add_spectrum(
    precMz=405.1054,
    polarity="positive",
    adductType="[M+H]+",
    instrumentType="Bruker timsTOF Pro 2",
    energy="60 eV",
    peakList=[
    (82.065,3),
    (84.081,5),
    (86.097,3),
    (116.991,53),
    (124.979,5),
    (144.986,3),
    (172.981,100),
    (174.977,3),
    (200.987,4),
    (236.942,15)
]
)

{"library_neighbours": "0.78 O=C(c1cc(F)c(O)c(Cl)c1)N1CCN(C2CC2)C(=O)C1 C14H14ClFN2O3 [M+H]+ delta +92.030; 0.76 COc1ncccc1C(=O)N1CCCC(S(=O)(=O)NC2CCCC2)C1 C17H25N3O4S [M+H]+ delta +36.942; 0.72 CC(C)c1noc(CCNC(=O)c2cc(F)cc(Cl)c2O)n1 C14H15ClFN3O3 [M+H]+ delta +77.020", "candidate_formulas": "C17H22ClFN2O4S (+2.1 ppm), C15H21F5N2OS2 (-8.5 ppm), C21H16N4O3S (+9.4 ppm); 215 CHNOPSFCl formulas within 10 ppm", "formula": "C17H22ClFN2O4S", "fragments": "236.942 C7H3ClFO4S+; 124.979 C6H2ClO+; 86.097 C5H12N+; 84.081 C5H10N+", "diagnostic_ions": "84.081 = tetrahydropyridinium (piperidine type)", "rdbe": "7", "groups": "carboxylic acid; tertiary amine; sulfonamide; benzene ring; piperidine; aryl fluoride; aryl chloride", "smiles": "O=C(O)c1cc(S(=O)(=O)N2CCC(N3CCCCC3)CC2)cc(F)c1Cl", "name": "5-{[1,4'-bipiperidine]-1'-sulfonyl}-2-chloro-3-fluorobenzoic acid"}
